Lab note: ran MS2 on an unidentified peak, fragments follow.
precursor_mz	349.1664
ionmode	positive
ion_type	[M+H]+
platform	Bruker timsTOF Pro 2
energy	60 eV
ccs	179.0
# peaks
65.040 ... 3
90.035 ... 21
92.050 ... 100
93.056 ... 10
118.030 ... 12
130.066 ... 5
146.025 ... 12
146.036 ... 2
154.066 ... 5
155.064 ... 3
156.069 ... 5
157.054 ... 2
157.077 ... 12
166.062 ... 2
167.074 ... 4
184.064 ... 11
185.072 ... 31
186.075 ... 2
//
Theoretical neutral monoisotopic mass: 348.1586
Formula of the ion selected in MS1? C20H21N4O2+
Fragment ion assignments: 185.072 C11H9N2O+; 146.025 C8H4NO2+; 118.030 C7H4NO+; 92.050 C6H6N+; 90.035 C6H4N+
Composition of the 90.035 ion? C6H4N+
Which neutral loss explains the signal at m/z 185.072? C9H12N2O
Neutral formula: C20H20N4O2
Rings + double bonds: 13
List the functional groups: amide, benzene ring, pyridine
Canonical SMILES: CCNC(=O)c1cccc(NC(=O)c2cccn2Cc2cccnc2)c1
Which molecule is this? N-[3-(ethylcarbamoyl)phenyl]-1-[(pyridin-3-yl)methyl]-1H-pyrrole-2-carboxamide
